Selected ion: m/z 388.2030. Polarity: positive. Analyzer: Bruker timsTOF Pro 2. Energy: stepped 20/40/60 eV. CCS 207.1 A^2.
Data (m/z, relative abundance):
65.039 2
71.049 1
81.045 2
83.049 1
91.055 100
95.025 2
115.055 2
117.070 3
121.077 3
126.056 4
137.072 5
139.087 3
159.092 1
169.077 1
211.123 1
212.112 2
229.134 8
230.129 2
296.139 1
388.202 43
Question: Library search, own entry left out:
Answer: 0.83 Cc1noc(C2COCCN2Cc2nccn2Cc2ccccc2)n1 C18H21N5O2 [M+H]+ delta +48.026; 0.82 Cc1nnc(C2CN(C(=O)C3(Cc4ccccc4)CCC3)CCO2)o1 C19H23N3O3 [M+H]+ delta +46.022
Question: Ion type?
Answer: [M+H]+
Question: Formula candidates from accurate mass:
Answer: C24H25N3O2 (+2.7 ppm), C13H25N9O5 (-5.5 ppm), C19H25F4N3O (+6.1 ppm), C17H22FN9O (+6.7 ppm); 71 CHNOPSFCl formulas within 10 ppm
Question: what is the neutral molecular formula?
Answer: C24H25N3O2
Question: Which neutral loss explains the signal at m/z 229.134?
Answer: C10H9NO
Question: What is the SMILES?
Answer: O=C(NC1CC1c1ccccc1)C1CCOC1c1cnn(Cc2ccccc2)c1
Question: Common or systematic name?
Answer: (2S,3S)-2-(1-benzyl-1H-pyrazol-4-yl)-N-(2-phenylcyclopropyl)oxolane-3-carboxamide
